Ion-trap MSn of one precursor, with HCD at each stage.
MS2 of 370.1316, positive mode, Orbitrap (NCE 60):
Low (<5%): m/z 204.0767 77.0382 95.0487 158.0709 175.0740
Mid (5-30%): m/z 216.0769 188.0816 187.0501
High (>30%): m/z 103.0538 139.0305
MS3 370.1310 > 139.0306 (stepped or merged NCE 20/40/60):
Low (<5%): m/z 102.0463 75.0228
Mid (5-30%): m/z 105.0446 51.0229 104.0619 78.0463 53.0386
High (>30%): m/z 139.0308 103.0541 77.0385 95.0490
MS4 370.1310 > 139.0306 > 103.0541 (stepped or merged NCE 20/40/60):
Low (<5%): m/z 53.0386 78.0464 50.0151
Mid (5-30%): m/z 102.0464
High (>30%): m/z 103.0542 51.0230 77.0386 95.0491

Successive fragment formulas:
C20H21ClN3O2+ -(C12H13N3O2)-> C8H8Cl+ -(ClH)-> C8H7+
- What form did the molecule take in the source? [M+H]+
- Which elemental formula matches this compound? C20H20ClN3O2
- Give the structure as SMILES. CCOc1ccccc1-n1ccnc(NCCc2ccc(Cl)cc2)c1=O
